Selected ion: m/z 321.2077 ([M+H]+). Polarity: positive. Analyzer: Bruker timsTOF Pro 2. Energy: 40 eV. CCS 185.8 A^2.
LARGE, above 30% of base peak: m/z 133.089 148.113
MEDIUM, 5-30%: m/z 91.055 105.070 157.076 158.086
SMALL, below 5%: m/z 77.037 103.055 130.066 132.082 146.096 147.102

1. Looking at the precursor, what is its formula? C20H25N4+
2. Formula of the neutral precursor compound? C20H24N4
3. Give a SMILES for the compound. CN(C)CC(NCc1ccc(-n2ccnc2)cc1)c1ccccc1
